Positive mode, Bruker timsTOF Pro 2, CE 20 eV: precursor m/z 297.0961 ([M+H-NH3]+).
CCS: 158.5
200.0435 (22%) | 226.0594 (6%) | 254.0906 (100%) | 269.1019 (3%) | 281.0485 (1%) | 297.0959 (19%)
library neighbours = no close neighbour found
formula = C13H14F3N5O
fragments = 254.0906 C12H11F3N3+, 226.0594 C10H7F3N3+, 200.0435 C8H5F3N3+
smiles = N#Cc1ccc(C(F)(F)F)nc1NC1CCCN(C(N)=O)C1
